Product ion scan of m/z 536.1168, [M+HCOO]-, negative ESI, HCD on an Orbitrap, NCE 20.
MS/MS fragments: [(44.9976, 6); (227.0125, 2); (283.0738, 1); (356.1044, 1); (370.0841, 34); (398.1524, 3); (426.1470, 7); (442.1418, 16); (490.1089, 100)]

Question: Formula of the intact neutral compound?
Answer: C22H25N3O6S2
Question: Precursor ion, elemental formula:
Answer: C23H26N3O8S2-
Question: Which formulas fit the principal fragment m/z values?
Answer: 490.1089 C22H24N3O6S2-
Question: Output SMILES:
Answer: C1C(C)(C)C(=O)N(c2ccc(OC)c(S(=O)(=O)NCCc3c[nH]c4ccccc34)c2)S1(=O)=O
